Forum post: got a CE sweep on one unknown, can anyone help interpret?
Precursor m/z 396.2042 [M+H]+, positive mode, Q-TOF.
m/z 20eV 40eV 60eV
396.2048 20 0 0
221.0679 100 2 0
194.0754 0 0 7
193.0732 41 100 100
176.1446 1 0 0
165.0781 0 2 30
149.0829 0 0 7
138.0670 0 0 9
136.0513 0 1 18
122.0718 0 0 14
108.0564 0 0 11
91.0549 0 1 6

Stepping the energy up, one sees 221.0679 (C9H9N4O3+) lose its lead to 193.0732 (C8H9N4O2+).
FRAGMENTS: 221.0679 C9H9N4O3+, 193.0732 C8H9N4O2+, 165.0781 C7H9N4O+
FORMULA: C21H25N5O3
SMILES: Cn1cnc2c1c(=O)n(CC(=O)NCC1(c3ccccc3)CCCC1)c(=O)n2C
